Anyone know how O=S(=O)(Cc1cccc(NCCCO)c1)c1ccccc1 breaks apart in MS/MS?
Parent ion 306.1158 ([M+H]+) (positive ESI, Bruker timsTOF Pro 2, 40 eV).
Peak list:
MZ	rel_int	Ion
91.054	9	C7H7+
106.065	11	C7H8N+
119.073	40	C8H9N+
120.081	100	C8H10N+
131.074	11	C9H9N+
133.089	15	C9H11N+
146.096	14	C10H12N+
164.107	23	C10H14NO+
CCS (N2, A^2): 170.9
